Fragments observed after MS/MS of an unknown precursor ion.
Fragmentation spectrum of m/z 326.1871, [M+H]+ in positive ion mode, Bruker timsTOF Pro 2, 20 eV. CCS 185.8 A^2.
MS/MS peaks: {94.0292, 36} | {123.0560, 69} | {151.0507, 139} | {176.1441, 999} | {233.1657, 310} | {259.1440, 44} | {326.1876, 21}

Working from [M+H]+: M = 326.1871 - 1.0073 = 325.1798 Da.
Exam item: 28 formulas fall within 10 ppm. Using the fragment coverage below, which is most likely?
C16H24FN3O3 -1.1 ppm, 97%
C19H23N3O2 +2.4 ppm, 97%
C16H27N3O2S -7.9 ppm, 97%
Rather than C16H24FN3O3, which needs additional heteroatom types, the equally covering C19H23N3O2 is selected (+2.4 ppm, RDBE 10).
Interpretation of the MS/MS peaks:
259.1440 C15H19N2O2+, loss of C4H5N
233.1657 C14H21N2O+, loss of C5H3NO
176.1441 C12H18N+, loss of C7H6N2O2
151.0507 C7H7N2O2+, loss of C12H17N
123.0560 C6H7N2O+, loss of C13H17NO
94.0292 C5H4NO+, loss of C14H20N2O
Identified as O=C(NCC(=O)N1CCC(Cc2ccccc2)CC1)c1ccc[nH]1 (molecular formula C19H23N3O2).
